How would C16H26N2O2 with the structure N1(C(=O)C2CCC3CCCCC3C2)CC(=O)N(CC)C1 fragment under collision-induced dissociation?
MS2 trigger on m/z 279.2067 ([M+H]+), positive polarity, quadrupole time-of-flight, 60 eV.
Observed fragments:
67.0542 <47> C5H7+; 69.0697 <31> C5H9+; 77.0391 <192>; 79.0548 <551> C6H7+; 81.0703 <1000> C6H9+; 91.0549 <279> C7H7+; 93.0703 <381> C7H9+; 94.0792 <26> C7H10+; 95.0862 <724> C7H11+; 105.0706 <151> C8H9+; 107.0865 <76> C8H11+; 111.1054 <26> C7H13N+; 119.0881 <44> C9H11+; 135.1174 <156> C10H15+; 137.1339 <52> C10H17+; 222.1458 <35>
